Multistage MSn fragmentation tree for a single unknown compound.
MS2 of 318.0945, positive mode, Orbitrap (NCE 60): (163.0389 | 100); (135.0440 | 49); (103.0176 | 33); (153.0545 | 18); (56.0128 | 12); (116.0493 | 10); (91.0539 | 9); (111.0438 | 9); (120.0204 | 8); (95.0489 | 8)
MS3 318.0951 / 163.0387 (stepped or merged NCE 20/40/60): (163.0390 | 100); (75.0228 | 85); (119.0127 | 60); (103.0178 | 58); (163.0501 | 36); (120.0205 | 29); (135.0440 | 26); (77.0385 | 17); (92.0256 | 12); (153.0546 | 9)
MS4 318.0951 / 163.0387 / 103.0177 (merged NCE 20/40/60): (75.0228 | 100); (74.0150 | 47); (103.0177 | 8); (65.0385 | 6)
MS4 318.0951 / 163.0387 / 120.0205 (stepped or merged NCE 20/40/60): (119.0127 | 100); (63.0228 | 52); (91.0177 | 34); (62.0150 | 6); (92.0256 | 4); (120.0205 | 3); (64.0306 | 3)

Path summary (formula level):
C14H15F3NO4+, minus C5H8F3NO gives C9H7O3+, minus C2H4O2 gives C7H3O+
C14H15F3NO4+, minus C5H8F3NO gives C9H7O3+, minus C2H3O gives C7H4O2+
Which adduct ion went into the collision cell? [M+H]+
Predicted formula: C14H14F3NO4
Molecular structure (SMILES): COC(=O)c1ccc(C(=O)N2CC(OCC(F)(F)F)C2)cc1
So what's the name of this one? methyl 4-[3-(2,2,2-trifluoroethoxy)azetidine-1-carbonyl]benzoate
